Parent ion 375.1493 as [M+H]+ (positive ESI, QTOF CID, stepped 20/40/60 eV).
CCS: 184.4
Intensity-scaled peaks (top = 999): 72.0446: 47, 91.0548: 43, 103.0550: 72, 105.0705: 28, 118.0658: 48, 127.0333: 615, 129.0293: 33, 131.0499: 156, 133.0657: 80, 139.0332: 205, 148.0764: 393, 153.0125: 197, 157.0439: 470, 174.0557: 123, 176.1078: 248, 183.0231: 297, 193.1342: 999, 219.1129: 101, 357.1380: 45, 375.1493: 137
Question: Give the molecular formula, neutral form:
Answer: C18H22N4O3S
Question: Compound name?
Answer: N,N-dimethyl-3-{2-[({4H,6H,7H-pyrano[4,3-d][1,3]thiazol-2-yl}carbamoyl)amino]ethyl}benzamide
Question: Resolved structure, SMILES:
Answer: CN(C)C(=O)c1cccc(CCNC(=O)Nc2nc3c(s2)COCC3)c1
